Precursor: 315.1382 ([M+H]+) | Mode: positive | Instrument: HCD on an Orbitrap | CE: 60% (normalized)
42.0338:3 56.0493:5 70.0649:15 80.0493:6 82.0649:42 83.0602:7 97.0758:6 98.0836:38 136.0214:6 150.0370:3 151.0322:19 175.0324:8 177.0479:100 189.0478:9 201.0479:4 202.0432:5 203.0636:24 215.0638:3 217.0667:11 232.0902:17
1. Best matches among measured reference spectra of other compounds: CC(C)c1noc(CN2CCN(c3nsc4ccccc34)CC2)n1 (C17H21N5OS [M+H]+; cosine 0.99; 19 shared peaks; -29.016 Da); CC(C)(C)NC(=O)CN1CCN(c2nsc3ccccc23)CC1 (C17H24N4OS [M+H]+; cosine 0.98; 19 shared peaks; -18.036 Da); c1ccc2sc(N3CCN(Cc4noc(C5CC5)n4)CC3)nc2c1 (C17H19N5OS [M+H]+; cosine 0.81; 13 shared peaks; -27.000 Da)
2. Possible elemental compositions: C14H28ClFS2 (+1.4 ppm), C15H18N6S (-1.4 ppm), C12H16F2N6O2 (+2.0 ppm), C13H27ClO4S (-3.0 ppm), C13H24ClFO5 (+4.1 ppm); 23 CHNOPSFCl formulas within 5 ppm
3. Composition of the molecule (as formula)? C15H18N6S
4. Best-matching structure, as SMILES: Cn1ncnc1CN1CCN(c2nsc3ccccc23)CC1
